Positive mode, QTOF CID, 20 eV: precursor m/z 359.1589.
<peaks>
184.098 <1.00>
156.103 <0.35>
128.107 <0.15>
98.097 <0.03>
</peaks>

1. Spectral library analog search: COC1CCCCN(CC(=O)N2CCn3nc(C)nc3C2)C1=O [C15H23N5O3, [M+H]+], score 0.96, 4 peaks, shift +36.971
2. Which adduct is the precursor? [M+H]+
3. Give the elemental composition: C17H21F3N2O3
4. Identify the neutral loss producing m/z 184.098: C8H8F3N
5. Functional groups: amide, lactam, methoxy, benzene ring, aryl fluoride
6. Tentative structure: C1(OC)CCCCN(CC(=O)NCCc2ccc(F)c(F)c2F)C1=O
